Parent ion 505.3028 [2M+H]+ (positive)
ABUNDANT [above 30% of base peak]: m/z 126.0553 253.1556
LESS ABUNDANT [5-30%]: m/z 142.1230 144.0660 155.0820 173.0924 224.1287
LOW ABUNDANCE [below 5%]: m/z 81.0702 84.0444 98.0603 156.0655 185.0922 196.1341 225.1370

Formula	C13H20N2O3
Precursor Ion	C26H41N4O6+
Groups	amide, lactam, morpholine
Smiles	O=C1CC(C(=O)N2CCOCC2C2CCC2)CN1
Instrument	Bruker timsTOF Pro 2
Collision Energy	40 eV
Ccs	220.7
